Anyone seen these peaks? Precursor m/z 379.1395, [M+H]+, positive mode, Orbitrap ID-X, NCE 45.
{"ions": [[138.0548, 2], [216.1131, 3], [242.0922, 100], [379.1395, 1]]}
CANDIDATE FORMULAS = C18H26ClF2O2P (-1.3 ppm), C20H18N4O4 (-1.5 ppm), C13H24ClN6O3P (-3.6 ppm); 63 CHNOPSFCl formulas within 5 ppm
FORMULA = C20H18N4O4
PRECURSOR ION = C20H19N4O4+
SMILES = O=C(Nc1ccc2c(c1)OCO2)Nc1ccc2nc3n(c(=O)c2c1)CCCC3
NAME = 3-(2H-1,3-BENZODIOXOL-5-YL)-1-{11-OXO-6H,7H,8H,9H,11H-PYRIDO[2,1-B]QUINAZOLIN-2-YL}UREA
